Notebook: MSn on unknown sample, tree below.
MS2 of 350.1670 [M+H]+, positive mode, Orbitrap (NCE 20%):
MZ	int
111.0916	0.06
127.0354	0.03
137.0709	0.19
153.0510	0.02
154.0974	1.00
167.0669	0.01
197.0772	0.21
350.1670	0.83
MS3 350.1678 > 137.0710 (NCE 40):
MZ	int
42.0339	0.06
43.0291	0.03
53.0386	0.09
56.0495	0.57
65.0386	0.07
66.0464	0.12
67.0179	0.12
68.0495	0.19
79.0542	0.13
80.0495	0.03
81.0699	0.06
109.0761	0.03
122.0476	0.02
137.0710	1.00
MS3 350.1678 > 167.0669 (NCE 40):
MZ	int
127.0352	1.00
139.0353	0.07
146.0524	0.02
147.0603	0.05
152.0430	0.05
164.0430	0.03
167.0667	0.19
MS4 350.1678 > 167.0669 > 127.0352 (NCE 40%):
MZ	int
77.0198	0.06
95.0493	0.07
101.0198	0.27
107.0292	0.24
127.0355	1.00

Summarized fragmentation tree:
C18H22F2N3O2+ -(C11H13F2NO)-> C7H9N2O+
C18H22F2N3O2+ -(C8H13N3O2)-> C10H9F2+ -(C3H4)-> C7H5F2+
Formula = C18H21F2N3O2
Smiles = Cc1nn(C)c(C)c1C(=O)NC1(c2ccc(F)cc2F)CCOCC1
